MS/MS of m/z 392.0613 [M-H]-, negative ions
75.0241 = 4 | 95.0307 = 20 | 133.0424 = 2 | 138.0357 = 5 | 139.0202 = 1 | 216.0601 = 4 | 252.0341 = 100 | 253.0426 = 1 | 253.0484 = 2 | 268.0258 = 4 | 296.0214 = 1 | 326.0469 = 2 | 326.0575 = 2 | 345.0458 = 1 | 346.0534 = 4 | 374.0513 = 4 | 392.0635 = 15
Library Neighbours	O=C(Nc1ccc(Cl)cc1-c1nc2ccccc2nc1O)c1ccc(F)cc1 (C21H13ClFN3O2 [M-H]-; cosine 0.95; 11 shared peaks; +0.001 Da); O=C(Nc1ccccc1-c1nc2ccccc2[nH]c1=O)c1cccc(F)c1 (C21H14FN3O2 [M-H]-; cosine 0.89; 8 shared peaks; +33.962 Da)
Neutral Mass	393.0680
Formula	C21H13ClFN3O2
Precursor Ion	C21H12ClFN3O2-
Fragments	374.0513 C21H10ClFN3O-, 268.0258 C14H7ClN3O-, 138.0357 C7H5FNO-, 95.0307 C6H4F-, 75.0241 C6H3-
Groups	amide; benzene ring; aryl fluoride; aryl chloride
Smiles	O=C(Nc1cc(Cl)ccc1-c1nc2ccccc2[nH]c1=O)c1ccc(F)cc1
Instrument	Bruker timsTOF Pro 2
Collision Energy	40 eV
Ccs	191.1
